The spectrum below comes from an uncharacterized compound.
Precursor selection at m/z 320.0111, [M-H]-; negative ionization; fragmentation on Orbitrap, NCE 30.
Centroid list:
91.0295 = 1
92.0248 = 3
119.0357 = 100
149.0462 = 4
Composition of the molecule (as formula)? C13H9Cl2N5O. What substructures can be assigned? amide, benzene ring, aryl chloride. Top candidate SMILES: c1cc(CNC(=O)c2ccc3nncn3n2)c(Cl)cc1Cl.
